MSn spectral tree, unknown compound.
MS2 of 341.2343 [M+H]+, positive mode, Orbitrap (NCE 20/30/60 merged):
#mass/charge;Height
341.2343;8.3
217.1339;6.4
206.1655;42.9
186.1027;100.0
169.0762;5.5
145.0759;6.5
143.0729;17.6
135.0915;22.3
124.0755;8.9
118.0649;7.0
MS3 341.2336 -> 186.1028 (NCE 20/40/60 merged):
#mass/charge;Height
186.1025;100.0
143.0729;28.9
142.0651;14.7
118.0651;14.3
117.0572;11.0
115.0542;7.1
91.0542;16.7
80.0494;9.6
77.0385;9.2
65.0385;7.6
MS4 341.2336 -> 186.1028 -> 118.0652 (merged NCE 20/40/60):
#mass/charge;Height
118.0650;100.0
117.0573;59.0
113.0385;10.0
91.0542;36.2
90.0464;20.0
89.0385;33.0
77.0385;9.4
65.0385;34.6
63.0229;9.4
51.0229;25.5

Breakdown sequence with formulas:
C20H29N4O+ -(C9H17NO)-> C11H12N3+ -(C3H4N2)-> C8H8N+
Question: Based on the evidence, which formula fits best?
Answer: C20H28N4O
Question: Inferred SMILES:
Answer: Cc1cc(C)n(-c2ccc(CNC3CCCC34CCOCC4)cn2)n1
